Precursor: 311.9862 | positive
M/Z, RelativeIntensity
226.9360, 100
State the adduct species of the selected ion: [M+H-H2O]+. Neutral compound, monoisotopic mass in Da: 328.9899. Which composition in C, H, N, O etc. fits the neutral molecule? C12H12BrNO5. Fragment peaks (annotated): 226.9360 C8H4BrO3+. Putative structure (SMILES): CC(C(=O)O)N(C)C(=O)c1cc(Br)c2c(c1)OCO2. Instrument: Bruker timsTOF Pro 2. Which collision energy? 20 eV. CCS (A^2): 156.9.
